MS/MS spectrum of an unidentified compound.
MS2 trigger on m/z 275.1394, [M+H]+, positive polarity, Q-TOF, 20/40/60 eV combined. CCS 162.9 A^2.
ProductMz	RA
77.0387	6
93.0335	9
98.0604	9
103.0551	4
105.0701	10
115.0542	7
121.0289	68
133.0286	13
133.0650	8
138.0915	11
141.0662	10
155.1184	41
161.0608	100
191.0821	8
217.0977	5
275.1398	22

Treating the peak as [M+H]+ leaves a neutral of 275.1394 - 1.0073 = 274.1321 Da.
Searched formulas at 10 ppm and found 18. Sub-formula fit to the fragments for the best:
C15H18N2O3 +1.4 ppm, 100%
C10H19ClN6O +4.5 ppm, 91%
C9H19N6O2P +5.2 ppm, 93%
C15H18N2O3 (+1.4 ppm, RDBE 8) gives the best fit to the product ions.
Sub-formulas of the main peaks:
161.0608 C10H9O2+, loss of C5H10N2O
141.0662 C6H9N2O2+, loss of C9H10O
138.0915 C8H12NO+, loss of C7H7NO2
133.0286 C8H5O2+, loss of C7H14N2O
121.0289 C7H5O2+, loss of C8H14N2O
105.0701 C8H9+, loss of C7H10N2O3
93.0335 C6H5O+, loss of C9H14N2O2
Substructure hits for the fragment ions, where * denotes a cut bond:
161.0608 *C(=O)c1ccccc1OCC=C
141.0662 *C(=O)NCC1CCC(=O)N1
133.0286 *COc1ccccc1C(*)=O
121.0289 *Oc1ccccc1C(*)=O
Conclusion: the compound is C=CCOc1ccccc1C(=O)NCC1CCC(=O)N1, formula C15H18N2O3.
